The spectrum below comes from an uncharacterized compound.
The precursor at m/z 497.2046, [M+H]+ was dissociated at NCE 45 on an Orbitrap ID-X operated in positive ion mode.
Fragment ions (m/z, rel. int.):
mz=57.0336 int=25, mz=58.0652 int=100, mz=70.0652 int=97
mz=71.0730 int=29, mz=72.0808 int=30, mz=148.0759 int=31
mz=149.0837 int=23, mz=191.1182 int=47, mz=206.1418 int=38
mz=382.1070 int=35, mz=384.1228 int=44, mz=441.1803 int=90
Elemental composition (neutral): C25H29ClN6O3
Which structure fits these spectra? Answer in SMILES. CCC(=O)Nc1cccc(Oc2nc(Nc3ccc(N4CCN(C)CC4)cc3OC)ncc2Cl)c1
